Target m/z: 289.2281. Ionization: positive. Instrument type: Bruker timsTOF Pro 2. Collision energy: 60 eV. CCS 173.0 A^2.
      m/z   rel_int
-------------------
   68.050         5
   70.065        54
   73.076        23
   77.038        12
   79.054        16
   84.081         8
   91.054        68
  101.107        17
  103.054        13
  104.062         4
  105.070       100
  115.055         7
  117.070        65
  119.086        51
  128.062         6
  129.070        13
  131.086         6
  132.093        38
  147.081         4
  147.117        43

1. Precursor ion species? [M+H]+
2. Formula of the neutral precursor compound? C18H28N2O
3. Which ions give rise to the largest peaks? 117.070 C9H9+, 105.070 C8H9+, 91.054 C7H7+
4. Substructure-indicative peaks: 91.054 = benzyl/tropylium, 70.065 = pyrrolinium (proline/pyrrolidine immonium)
5. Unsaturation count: 6
6. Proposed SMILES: CC(C)c1ccc(C(C)CC(=O)N(C)C2CCNC2)cc1
